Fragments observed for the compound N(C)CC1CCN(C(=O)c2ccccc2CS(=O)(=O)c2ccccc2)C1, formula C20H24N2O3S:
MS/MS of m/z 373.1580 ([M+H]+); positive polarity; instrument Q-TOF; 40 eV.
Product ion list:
S (> 30 %): 125.0063 [C6H5OS+], 195.0812, 259.0428 [C14H11O3S+]
M (5–30 %): 231.1499 [C14H19N2O+], 177.0705, 97.0112 [C5H5S+], 119.0505 [C8H7O+], 188.1075 [C12H14NO+]
